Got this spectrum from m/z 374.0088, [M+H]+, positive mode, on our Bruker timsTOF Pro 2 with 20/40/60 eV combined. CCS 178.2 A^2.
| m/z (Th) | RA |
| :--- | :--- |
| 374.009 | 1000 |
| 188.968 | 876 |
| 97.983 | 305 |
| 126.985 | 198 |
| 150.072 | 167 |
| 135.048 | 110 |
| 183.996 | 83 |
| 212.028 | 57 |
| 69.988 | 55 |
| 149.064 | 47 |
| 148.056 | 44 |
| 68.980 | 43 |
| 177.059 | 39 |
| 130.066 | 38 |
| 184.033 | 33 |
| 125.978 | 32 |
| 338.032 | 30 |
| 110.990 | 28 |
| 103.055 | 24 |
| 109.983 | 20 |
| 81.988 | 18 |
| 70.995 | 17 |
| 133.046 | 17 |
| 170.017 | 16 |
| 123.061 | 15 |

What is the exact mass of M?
373.0009
Assigned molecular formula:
C15H13ClFNO3S2
Name:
8-chloro-6-fluoro-1-(5-methanesulfonylthiophene-2-carbonyl)-1,2,3,4-tetrahydroquinoline
Predicted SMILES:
O=S(C)(=O)c1ccc(C(=O)N2CCCc3cc(F)cc(Cl)c32)s1
